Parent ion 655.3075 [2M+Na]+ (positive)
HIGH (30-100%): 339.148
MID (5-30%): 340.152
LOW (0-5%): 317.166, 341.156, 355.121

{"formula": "C18H21FN2O2", "precursor_ion": "C36H42F2N4NaO4+", "fragments": "339.148 C18H21FN2NaO2+", "instrument": "Bruker timsTOF Pro 2", "collision_energy": "20 eV", "ccs": "248.5"}
